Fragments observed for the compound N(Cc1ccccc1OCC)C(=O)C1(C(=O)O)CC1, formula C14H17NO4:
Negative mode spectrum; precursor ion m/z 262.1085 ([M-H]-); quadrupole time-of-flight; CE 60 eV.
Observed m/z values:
strong (>30%): 93.0351 118.0296 120.0452
weak (<5%): 84.0461
